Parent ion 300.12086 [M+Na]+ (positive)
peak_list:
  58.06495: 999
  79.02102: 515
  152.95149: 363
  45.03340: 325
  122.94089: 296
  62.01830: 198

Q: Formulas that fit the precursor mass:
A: C15H19NO4 (+0.8 ppm), C8H19N7O2S (-1.6 ppm), C8H16F5N5 (-3.4 ppm); 8 CHNOPSFCl formulas within 5 ppm
Q: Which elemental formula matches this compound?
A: C15H19NO4
Q: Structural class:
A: Terpene lactones
Q: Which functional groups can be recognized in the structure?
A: lactone, amide, ketone
Q: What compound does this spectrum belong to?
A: Pinthunamide
Q: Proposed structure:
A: CC(=CC(=O)CC12C(=O)OC3(C)CCC1CC32)C(N)=O
Q: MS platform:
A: Orbitrap ID-X
Q: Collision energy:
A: 60% (normalized)
